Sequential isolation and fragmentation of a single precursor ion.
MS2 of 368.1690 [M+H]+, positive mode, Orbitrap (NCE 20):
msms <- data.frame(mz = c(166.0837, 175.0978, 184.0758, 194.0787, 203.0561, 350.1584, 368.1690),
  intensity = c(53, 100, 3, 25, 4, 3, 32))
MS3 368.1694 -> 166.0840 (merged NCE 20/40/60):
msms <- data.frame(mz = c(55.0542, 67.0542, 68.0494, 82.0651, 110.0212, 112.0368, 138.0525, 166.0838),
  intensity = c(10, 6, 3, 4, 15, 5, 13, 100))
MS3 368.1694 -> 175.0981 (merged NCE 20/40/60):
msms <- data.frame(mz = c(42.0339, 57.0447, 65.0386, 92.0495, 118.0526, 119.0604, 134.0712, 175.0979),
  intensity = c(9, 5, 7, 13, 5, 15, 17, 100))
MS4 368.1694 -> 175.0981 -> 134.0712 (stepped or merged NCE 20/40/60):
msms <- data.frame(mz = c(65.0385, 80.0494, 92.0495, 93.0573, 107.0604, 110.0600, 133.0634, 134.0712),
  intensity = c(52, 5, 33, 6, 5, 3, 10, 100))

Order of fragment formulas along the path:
C17H21F3N5O+ -(C10H10N4O)-> C7H11F3N+
C17H21F3N5O+ -(C8H10F3NO)-> C9H11N4+ -(C2H3N)-> C7H8N3+
Composition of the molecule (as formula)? C17H20F3N5O. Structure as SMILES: Cn1cnc(-c2cccc(NC(=O)C3CCCN(CC(F)(F)F)C3)c2)n1.
